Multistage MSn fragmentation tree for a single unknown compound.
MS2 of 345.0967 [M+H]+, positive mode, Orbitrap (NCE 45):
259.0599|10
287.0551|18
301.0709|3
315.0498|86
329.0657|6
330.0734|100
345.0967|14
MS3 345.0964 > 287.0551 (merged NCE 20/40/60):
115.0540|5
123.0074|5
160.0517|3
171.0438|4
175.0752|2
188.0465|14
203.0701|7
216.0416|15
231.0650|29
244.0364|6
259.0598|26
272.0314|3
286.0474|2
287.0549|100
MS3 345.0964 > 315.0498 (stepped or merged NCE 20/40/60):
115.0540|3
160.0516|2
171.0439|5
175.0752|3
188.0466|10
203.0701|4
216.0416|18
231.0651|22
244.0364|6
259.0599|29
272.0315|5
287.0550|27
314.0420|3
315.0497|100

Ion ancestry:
C18H17O7+ -(C3H6O)-> C15H11O6+
C18H17O7+ -(C2H6)-> C16H11O7+
formula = C18H16O7
class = Flavonoids
name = Ayanin
smiles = COc1cc(O)c2c(=O)c(OC)c(-c3ccc(OC)c(O)c3)oc2c1
